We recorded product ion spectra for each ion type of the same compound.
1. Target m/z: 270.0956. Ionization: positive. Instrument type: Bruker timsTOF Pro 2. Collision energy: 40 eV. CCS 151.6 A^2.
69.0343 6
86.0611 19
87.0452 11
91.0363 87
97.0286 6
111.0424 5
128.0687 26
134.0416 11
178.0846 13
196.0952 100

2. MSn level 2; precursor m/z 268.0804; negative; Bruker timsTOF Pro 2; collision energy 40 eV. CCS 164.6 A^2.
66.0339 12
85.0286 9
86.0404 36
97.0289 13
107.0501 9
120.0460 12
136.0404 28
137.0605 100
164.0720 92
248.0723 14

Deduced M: 269.0883 from 270.0956 as [M+H]+, 269.0877 from 268.0804 as [M-H]-.
formula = C10H14F3NO4
fragments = from the [M+H]+ precursor, 196.0952 C8H13F3NO+; 178.0846 C8H11F3N+; 128.0687 C4H9F3N+; 91.0363 C4H5F2+; 86.0611 C4H8NO+
smiles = O=C(O)C1CCC(C(=O)NCCCC(F)(F)F)O1
name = 5-[(4,4,4-trifluorobutyl)carbamoyl]oxolane-2-carboxylic acid
